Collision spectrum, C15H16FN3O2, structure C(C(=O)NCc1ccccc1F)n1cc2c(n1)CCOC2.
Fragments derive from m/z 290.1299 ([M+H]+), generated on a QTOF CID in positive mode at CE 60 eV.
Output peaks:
m/z (Th)       INTENSITY [%]  ion
--------------------------------------------
80.0499        3
83.0294        23
89.0391        3              C7H5+
93.0447        2              C5H5N2+
107.0608       16             C6H7N2+
109.0452       100            C7H6F+
137.0712       3              C7H9N2O+
CCS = 170.6
